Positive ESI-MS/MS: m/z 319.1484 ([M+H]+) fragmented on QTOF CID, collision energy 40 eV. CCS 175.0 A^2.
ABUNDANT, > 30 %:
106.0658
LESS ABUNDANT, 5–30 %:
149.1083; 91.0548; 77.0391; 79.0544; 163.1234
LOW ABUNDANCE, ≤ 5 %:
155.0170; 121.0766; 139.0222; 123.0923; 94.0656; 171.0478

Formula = C17H22N2O2S
Fragments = 149.1083 C9H13N2+, 106.0658 C7H8N+, 91.0548 C7H7+
Groups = sulfone; secondary amine; benzene ring; pyridine
Smiles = c1(C)ccc(CNC(C)CS(=O)(=O)c2ccc(C)cc2)nc1
